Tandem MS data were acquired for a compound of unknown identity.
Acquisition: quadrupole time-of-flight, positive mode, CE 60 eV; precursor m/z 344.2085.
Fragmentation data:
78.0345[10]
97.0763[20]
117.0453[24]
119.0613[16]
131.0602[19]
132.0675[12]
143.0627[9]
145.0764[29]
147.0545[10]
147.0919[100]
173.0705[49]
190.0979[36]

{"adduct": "[M+H]+", "neutral_mass": "343.2008", "fragments": "190.0979 C10H12N3O+; 173.0705 C10H9N2O+; 147.0919 C9H11N2+; 145.0764 C9H9N2+; 131.0602 C8H7N2+; 119.0613 C7H7N2+; 117.0453 C7H5N2+; 97.0763 C5H9N2+", "formula": "C18H25N5O2", "rdbe": "9", "name": "6-[(2S,4R)-2-(4,5-dimethyl-1H-imidazol-2-yl)-4-methoxypyrrolidin-1-yl]-N,N-dimethylpyridine-3-carboxamide", "smiles": "COC1CC(c2nc(C)c(C)[nH]2)N(c2ccc(C(=O)N(C)C)cn2)C1"}
